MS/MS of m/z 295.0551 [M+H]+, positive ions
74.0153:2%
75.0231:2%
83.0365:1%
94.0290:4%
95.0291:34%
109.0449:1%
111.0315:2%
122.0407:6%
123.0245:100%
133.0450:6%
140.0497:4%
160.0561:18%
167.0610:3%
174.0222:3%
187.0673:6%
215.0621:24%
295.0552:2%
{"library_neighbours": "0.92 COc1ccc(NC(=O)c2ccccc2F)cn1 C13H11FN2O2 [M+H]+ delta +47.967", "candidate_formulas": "C13H11FN2O3S (+1.3 ppm), C10H16Cl2N4S (+1.9 ppm), C12H10N2O7 (-3.3 ppm); 66 CHNOPSFCl formulas within 10 ppm", "formula": "C13H11FN2O3S", "fragments": "215.0621 C12H8FN2O+, 187.0673 C11H8FN2+, 123.0245 C7H4FO+, 122.0407 C7H5FN+, 95.0291 C6H4F+", "smiles": "CS(=O)(=O)c1ccc(NC(=O)c2cccc(F)c2)cn1", "name": "3-fluoro-N-(6-methanesulfonylpyridin-3-yl)benzamide", "instrument": "Bruker timsTOF Pro 2", "collision_energy": "40 eV", "ccs": "168.9"}
